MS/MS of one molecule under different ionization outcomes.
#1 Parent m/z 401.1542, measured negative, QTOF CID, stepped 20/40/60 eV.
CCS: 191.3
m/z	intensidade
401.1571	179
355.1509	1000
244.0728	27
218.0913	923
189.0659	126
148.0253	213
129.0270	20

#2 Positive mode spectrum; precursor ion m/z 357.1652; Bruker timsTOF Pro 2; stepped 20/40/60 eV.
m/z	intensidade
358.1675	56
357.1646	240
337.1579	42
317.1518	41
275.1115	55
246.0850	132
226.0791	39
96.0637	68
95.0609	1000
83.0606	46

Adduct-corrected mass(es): 356.1560 from 401.1542 as [M+HCOO]-, 356.1579 from 357.1652 as [M+H]+.
1. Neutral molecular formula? C15H19F3N6O
2. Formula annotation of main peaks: from the [M+H]+ precursor, 337.1579 C15H19F2N6O+, 275.1115 C11H14F3N4O+, 246.0850 C10H11F3N3O+, 95.0609 C5H7N2+, 83.0606 C4H7N2+
3. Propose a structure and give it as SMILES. Cn1cc(CNC(=O)NCC2CCc3nc(C(F)(F)F)cn3C2)cn1
